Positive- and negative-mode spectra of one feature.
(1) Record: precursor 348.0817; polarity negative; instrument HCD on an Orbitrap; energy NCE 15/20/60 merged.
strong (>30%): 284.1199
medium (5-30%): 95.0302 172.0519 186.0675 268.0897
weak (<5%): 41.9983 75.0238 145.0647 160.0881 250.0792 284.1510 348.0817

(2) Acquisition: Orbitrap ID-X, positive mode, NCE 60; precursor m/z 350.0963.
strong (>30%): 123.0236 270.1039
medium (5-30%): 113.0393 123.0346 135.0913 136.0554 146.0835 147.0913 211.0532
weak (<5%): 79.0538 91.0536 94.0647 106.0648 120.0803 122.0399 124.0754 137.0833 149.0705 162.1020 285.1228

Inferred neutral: 349.0890 from 348.0817 as [M-H]-, 349.0890 from 350.0963 as [M+H]+
formula	C16H16FN3O3S
fragments	from the [M+H]+ precursor, 270.1039 C15H13FN3O+; 147.0913 C9H11N2+; 146.0835 C9H10N2+; 135.0913 C8H11N2+; 123.0236 C7H4FO+
smiles	Cc1cc2c(cc1NC(=O)c1cccc(F)c1)N(C)S(=O)(=O)N2C
